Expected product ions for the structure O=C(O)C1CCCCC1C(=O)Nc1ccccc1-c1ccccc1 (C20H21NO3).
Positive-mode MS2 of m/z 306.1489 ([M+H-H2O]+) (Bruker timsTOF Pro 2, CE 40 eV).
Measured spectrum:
79.055 <80> [C6H7+] | 81.071 <191> [C6H9+] | 109.065 <26> [C7H9O+] | 151.056 <64> [C12H7+] | 153.070 <82> [C12H9+] | 168.083 <62> [C12H10N+] | 170.097 <106> [C12H12N+] | 178.066 <1000> [C13H8N+] | 180.082 <41> [C13H10N+] | 193.089 <23> [C14H11N+] | 194.097 <25> [C14H12N+] | 196.076 <463> [C13H10NO+] | 206.097 <24> [C15H12N+] | 217.093 <29> | 232.111 <22> [C17H14N+] | 260.143 <83> [C19H18N+]
CCS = 170.5
